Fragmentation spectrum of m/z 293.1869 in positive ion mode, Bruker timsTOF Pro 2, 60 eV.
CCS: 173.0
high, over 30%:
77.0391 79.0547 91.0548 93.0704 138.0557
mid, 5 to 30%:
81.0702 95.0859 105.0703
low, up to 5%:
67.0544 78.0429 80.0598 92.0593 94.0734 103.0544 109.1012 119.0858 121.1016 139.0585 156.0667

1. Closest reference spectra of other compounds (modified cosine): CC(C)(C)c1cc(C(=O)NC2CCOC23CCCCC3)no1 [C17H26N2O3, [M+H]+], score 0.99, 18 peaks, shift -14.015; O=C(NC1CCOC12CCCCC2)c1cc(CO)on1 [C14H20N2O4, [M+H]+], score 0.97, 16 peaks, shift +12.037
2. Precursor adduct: [M+H]+
3. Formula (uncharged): C16H24N2O3
4. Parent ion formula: C16H25N2O3+
5. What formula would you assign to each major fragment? 138.0557 C7H8NO2+; 93.0704 C7H9+; 91.0548 C7H7+; 79.0547 C6H7+; 77.0391 C6H5+
6. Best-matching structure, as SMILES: CC(C)c1cc(C(=O)NC2CCOC23CCCCC3)no1
